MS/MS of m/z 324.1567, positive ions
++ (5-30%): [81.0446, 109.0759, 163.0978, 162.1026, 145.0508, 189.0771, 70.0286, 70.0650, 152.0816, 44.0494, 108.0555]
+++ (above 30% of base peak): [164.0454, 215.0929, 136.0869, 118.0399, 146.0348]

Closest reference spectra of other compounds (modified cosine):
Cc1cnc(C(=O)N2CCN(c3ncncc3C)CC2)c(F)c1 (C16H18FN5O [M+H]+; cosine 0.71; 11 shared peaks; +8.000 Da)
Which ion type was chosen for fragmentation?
[M+H]+
Top-ranked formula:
C16H17N7O
Key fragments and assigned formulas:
215.0929 C11H11N4O+, 146.0348 C7H4N3O+, 136.0869 C7H10N3+, 118.0399 C6H4N3+, 81.0446 C4H5N2+
SMILES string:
C1CN(C(=O)c2ccc3nccn3n2)CCN1c1ncncc1C
MS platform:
Orbitrap ID-X
CE:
NCE 60
